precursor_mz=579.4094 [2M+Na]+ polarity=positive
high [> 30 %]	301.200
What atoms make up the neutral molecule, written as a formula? C15H26N4O. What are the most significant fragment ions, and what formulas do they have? 301.200 C15H26N4NaO+. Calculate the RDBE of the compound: 5. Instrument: Bruker timsTOF Pro 2. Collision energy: 40 eV. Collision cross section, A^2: 235.4.
